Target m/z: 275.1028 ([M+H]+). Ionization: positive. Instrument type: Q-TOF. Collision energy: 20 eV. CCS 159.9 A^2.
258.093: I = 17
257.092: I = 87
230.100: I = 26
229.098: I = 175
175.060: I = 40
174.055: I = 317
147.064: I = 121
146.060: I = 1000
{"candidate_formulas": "C14H14N2O4 (+0.6 ppm), C11H15FN2O5 (-3.6 ppm), C6H19ClN6O2S (-8.6 ppm), C8H19ClN2O6 (+8.6 ppm); 33 CHNOPSFCl formulas within 10 ppm", "formula": "C14H14N2O4", "fragments": "257.092 C14H13N2O3+, 229.098 C13H13N2O2+, 174.055 C10H8NO2+, 146.060 C9H8NO+", "smiles": "O=C(CN1Cc2ccccc2C1=O)NC1(C(=O)O)CC1"}
